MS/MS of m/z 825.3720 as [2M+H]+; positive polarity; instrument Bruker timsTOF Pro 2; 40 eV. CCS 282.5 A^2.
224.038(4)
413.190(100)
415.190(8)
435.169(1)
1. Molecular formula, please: C23H28N2O3S
2. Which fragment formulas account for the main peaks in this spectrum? 224.038 C10H10NO3S+
3. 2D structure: C1(C(CC)c2ccccc2)CCCN1C(=O)c1ccc(N2CCCS2(=O)=O)cc1
